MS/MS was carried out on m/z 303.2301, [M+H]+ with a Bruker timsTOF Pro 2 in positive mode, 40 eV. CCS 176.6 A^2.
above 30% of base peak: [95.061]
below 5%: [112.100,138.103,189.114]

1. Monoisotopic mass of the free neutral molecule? 302.2219
2. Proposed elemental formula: C16H26N6
3. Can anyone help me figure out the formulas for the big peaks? 95.061 C5H7N2+
4. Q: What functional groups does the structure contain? tertiary amine; piperazine; pyrazole
5. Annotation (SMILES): CC1CN(Cc2ccnn2C)CC(C)N1Cc1ccnn1C
